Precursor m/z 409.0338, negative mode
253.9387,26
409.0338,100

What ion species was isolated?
[M-H]-
Anyone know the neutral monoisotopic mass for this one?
410.0412
Give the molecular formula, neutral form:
C16H19BrN4O2S
Enter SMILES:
O=C(NCCC(=O)Nc1nc(-c2ccc(Br)cn2)cs1)C(C)(C)C
Instrument:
Orbitrap ID-X
Which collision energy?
NCE 20
